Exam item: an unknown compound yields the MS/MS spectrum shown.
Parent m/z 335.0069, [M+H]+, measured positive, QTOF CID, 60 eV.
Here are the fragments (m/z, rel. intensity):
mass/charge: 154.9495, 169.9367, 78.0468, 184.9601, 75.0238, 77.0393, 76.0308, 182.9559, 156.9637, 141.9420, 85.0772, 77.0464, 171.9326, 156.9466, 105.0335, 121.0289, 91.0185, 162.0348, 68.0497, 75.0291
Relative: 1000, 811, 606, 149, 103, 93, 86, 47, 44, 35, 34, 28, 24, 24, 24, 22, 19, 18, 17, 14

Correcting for [M+H]+, the parent compound comes out at 335.0069 - 1.0073 = 333.9996 Da.
The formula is C11H15BrN2O3S (+2.8 ppm, RDBE 5).
Annotated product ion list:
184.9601 C7H6BrO+, loss of C4H10N2O2S
169.9367 C6H3BrO+, loss of C5H13N2O2S
156.9637 C6H6Br+, loss of C5H10N2O3S
154.9495 C6H4Br+, loss of C5H12N2O3S
141.9420 C5H3Br+, loss of C6H13N2O3S
78.0468 C6H6+, loss of C5H10BrN2O3S
77.0393 C6H5+, loss of C5H11BrN2O3S; phenyl
76.0308 C6H4+, loss of C5H12BrN2O3S
75.0238 C6H3+, loss of C5H13BrN2O3S
Confirmed: COc1cc(S(=O)(=O)N2CCC(N)C2)ccc1Br (C11H15BrN2O3S).
